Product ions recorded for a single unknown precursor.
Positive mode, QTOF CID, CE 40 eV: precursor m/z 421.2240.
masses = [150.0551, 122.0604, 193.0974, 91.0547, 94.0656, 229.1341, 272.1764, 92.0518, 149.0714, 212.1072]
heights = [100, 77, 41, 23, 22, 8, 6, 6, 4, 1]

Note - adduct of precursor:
[M+H]+
Neutral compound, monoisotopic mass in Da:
420.2161
Looking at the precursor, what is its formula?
C24H29N4O3+
Any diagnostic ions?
91.0547 = benzyl/tropylium
Elemental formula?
C24H28N4O3
Count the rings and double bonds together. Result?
13
Structure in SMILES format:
Cc1ccn(CC(=O)N2CCOCC2c2c(C)nn(Cc3ccccc3)c2C)c(=O)c1
Name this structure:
1-{2-[3-(1-benzyl-3,5-dimethyl-1H-pyrazol-4-yl)morpholin-4-yl]-2-oxoethyl}-4-methyl-1,2-dihydropyridin-2-one
